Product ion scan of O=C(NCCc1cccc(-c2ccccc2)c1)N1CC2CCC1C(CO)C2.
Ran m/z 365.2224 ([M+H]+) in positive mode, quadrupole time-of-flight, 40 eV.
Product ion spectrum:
77.039 (9)
79.055 (63)
81.070 (10)
91.055 (20)
93.070 (12)
94.067 (7)
95.086 (7)
97.102 (9)
105.070 (22)
107.086 (100)
122.097 (9)
123.080 (4)
124.113 (22)
125.097 (7)
142.123 (43)
150.092 (41)
166.078 (11)
168.102 (43)
179.086 (5)
181.102 (24)
Ion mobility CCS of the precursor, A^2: 184.1
